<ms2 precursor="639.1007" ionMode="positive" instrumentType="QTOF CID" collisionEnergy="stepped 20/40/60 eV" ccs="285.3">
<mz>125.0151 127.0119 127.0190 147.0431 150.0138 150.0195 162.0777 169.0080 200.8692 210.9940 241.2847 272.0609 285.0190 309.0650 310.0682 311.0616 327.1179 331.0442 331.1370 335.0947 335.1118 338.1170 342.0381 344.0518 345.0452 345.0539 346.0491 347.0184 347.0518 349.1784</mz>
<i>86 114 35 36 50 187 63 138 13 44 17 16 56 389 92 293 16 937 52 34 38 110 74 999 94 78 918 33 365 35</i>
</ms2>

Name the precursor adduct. [2M+Na]+
What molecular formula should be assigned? C14H13ClN2O4
State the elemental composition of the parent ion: C28H26Cl2N4NaO8+
Rings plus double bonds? 9
Report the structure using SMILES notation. Cc1cc(C(=O)N(CC(=O)O)Cc2ccccc2Cl)no1
